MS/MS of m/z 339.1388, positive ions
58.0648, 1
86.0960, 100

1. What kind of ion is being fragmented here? [M+H]+
2. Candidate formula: C17H18N6S
3. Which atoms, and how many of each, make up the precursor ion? C17H19N6S+
4. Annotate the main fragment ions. 86.0960 C5H12N+
5. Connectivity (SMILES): CCN(CC)Cc1nnc2sc(-c3ccc4ccccc4n3)nn12
6. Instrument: Orbitrap ID-X
7. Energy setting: 30% (normalized)
